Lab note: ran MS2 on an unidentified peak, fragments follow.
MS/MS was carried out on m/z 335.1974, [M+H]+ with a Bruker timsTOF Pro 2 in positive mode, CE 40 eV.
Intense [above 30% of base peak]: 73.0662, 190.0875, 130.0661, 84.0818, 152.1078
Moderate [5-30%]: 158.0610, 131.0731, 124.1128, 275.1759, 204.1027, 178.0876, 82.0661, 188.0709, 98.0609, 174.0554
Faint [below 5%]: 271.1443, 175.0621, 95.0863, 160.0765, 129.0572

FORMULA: C18H26N2O4
GROUPS: ester, amide, methoxy, aniline nitrogen, benzene ring, piperidine
SMILES: COC(=O)c1cccc(NC2CCN(C(=O)C(C)(C)OC)CC2)c1
